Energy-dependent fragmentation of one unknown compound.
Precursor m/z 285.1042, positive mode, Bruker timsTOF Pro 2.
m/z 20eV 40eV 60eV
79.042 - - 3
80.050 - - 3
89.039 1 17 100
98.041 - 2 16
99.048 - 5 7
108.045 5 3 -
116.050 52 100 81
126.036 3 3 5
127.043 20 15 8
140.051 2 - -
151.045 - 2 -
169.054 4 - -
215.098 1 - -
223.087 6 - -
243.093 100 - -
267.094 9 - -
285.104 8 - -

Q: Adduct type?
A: [M+H]+
Q: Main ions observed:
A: 243.093 C14H12FN2O+, 127.043 C6H6FNO+, 116.050 C8H6N+, 98.041 C5H5FN+
Q: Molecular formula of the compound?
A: C16H13FN2O2
Q: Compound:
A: N-{4-[(3-cyanophenyl)methoxy]-3-fluorophenyl}acetamide
Q: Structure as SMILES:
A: CC(=O)Nc1ccc(OCc2cccc(C#N)c2)c(F)c1
